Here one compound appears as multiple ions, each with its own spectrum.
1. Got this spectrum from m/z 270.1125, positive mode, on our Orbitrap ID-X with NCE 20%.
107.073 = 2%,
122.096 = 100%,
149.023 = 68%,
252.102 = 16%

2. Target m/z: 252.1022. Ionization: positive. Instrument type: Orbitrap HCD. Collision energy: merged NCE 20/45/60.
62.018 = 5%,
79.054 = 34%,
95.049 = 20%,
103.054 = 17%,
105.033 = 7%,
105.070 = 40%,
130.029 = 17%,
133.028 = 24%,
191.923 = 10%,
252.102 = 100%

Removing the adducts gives 269.1052 from 270.1125 as [M+H]+, 269.1055 from 252.1022 as [M+H-H2O]+.
{"formula": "C16H15NO3", "fragments": "from the [M+H]+ precursor, 252.102 C16H14NO2+, 149.023 C8H5O3+, 122.096 C8H12N+", "smiles": "Cc1cccc(C)c1NC(=O)c1ccccc1C(=O)O", "name": "Ftaxilide"}
